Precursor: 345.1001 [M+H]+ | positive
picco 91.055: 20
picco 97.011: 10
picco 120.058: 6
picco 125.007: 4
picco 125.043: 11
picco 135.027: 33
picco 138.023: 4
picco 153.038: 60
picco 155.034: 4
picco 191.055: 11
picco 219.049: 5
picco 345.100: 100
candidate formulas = C14H15F3N4OS (+2.8 ppm), C12H18ClN6O2P (+3.2 ppm), C9H22ClN6O2PS (-6.6 ppm), C13H13N8O2P (+8.5 ppm); 93 CHNOPSFCl formulas within 10 ppm
formula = C14H15F3N4OS
groups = amide, thiophene, trifluoromethyl
smiles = CC(C)c1ccsc1C(=O)N1CCn2c(nnc2C(F)(F)F)C1
instrument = Bruker timsTOF Pro 2
collision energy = stepped 20/40/60 eV
ccs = 172.9
